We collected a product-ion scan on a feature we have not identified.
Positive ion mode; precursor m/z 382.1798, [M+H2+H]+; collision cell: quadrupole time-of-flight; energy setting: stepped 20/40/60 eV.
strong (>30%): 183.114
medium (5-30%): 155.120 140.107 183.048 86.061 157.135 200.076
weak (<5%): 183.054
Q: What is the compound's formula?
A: C18H25N3O4S
Q: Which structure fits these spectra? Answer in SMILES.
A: CCS(=O)(=O)c1cccc(CNC(=O)NC2CCN(C3CCC3)C2=O)c1
